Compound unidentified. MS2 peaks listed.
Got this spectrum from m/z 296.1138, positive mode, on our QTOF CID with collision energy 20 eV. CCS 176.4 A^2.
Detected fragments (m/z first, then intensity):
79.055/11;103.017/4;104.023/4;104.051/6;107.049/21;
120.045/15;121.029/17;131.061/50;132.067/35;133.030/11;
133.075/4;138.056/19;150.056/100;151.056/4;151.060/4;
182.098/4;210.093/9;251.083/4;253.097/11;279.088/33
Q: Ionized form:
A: [M+H]+
Q: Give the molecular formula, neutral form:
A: C15H13N5O2
Q: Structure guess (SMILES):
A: n1nnn(-c2ccccc2)c1COc1ccc(C(N)=O)cc1
Q: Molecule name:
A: 4-[(1-phenyl-1H-1,2,3,4-tetrazol-5-yl)methoxy]benzamide
